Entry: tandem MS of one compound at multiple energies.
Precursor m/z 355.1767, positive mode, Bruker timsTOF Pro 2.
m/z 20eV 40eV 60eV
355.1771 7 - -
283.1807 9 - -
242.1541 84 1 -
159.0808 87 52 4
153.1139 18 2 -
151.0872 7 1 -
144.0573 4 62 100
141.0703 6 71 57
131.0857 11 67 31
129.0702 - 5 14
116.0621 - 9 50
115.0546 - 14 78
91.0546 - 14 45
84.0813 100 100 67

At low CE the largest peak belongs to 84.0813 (C5H10N+); by high CE, 144.0573 (C8H6N3+) is largest.
{"adduct": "[M+H]+", "fragments": "242.1541 C16H20NO+, 159.0808 C11H11O+, 153.1139 C7H13N4+, 144.0573 C8H6N3+, 141.0703 C11H9+, 131.0857 C10H11+, 129.0702 C10H9+, 116.0621 C9H8+", "formula": "C19H22N4O3", "smiles": "Cc1cccc(C2CC2C(=O)N2CCCC(n3cc(C(=O)O)nn3)C2)c1"}
